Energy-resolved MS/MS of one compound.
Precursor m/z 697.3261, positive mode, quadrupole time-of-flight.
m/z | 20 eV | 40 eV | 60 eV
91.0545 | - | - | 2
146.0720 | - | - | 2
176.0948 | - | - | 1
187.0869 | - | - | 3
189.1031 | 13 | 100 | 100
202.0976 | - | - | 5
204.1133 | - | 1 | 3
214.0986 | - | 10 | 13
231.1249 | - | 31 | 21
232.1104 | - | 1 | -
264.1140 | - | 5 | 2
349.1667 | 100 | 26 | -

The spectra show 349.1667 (C20H21N4O2+) as the strongest signal at low energy, with 189.1031 (C11H13N2O+) taking its place at high energy.
ADDUCT	[2M+H]+
FORMULA	C20H20N4O2
SMILES	O=C1CCCN1c1ccc(NCc2noc(Cc3ccccc3)n2)cc1
